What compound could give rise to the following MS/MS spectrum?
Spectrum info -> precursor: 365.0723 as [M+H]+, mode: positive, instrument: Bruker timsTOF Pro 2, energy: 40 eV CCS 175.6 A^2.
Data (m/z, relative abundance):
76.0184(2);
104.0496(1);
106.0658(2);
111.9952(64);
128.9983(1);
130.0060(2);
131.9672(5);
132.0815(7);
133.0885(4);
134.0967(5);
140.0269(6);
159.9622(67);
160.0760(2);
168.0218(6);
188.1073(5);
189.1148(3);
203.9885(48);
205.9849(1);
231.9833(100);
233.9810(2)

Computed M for [M+H]+: 365.0723 - 1.0073 = 364.0650
Accurate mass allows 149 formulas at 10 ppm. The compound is C17H17ClN2O3S (+0.5 ppm, 10 rings plus double bonds).
Fragment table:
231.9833 C8H7ClNO3S+, loss of C9H11N
203.9885 C7H7ClNO2S+, loss of C10H11NO
188.1073 C12H14NO+, loss of C5H4ClNO2S
159.9622 C5H3ClNOS+, loss of C12H15NO2
134.0967 C9H12N+, loss of C8H6ClNO3S
133.0885 C9H11N+, loss of C8H7ClNO3S
132.0815 C9H10N+, loss of C8H8ClNO3S
131.9672 C4H3ClNS+, loss of C13H15NO3
111.9952 C5H3ClN+, loss of C12H15NO3S
Fragmentation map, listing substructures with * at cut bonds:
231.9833 *C(=O)C(C)S(=O)(=O)c1ncccc1Cl
203.9885 *C(C)S(=O)(=O)c1ncccc1Cl
188.1073 *C(C)C(=O)N1CCCc2ccccc21
134.0967 *N1CCCc2ccccc21
Output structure CC(C(=O)N1CCCc2ccccc21)S(=O)(=O)c1ncccc1Cl, formula C17H17ClN2O3S.
